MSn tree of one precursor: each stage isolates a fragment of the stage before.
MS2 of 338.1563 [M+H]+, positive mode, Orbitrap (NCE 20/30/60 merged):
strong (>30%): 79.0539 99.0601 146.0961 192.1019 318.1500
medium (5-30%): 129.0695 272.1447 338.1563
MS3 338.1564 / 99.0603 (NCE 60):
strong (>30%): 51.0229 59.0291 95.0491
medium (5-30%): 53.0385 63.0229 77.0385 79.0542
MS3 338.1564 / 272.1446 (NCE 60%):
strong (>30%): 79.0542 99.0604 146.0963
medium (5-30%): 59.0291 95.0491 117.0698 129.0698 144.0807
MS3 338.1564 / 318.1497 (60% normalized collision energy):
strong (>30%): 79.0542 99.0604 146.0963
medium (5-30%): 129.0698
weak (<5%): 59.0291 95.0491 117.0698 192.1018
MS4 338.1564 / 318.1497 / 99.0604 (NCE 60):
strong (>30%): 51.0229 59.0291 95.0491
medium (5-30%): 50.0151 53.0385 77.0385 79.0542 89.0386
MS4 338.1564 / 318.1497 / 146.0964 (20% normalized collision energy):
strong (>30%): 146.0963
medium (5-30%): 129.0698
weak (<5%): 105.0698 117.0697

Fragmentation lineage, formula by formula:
C18H22F2NO3+, minus C12H14FNO3 gives C6H8F+
C18H22F2NO3+, minus CH3FO2 gives C17H19FNO+
C18H22F2NO3+, minus FH gives C18H21FNO3+, minus C12H13NO3 gives C6H8F+
C18H22F2NO3+, minus FH gives C18H21FNO3+, minus C8H9FO3 gives C10H12N+
- Proposed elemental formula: C18H21F2NO3
- What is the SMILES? O=C(C1CCC(F)(F)CC1)N1CCC(C(=O)O)(c2ccccc2)C1
- Compound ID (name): 1-(4,4-difluorocyclohexanecarbonyl)-3-phenylpyrrolidine-3-carboxylic acid
